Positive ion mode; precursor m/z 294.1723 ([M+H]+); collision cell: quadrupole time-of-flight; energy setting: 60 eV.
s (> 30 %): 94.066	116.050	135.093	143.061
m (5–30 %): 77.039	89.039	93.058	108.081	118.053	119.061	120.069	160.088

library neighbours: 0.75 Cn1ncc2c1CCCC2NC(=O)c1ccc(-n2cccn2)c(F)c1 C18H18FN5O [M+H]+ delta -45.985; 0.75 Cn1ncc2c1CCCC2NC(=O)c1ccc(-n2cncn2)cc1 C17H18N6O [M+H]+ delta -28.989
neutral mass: 293.1640
formula: C17H19N5
precursor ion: C17H20N5+
fragments: 160.088 C9H10N3+, 143.061 C9H7N2+, 135.093 C8H11N2+, 116.050 C8H6N+, 94.066 C6H8N+
rdbe: 11
name: 5-methyl-N-(2-methyl-4,5,6,7-tetrahydro-2H-indazol-4-yl)quinazolin-4-amine
smiles: Cc1cccc2ncnc(NC3CCCc4nn(C)cc43)c12
